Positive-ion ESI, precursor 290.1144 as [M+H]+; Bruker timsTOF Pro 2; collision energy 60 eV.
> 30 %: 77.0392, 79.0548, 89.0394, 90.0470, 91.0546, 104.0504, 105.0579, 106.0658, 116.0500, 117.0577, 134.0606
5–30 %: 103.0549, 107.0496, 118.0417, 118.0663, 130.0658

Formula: C14H15N3O4. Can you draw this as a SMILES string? Cc1cc(OCC(=O)NCc2cccc(C(N)=O)c2)no1.
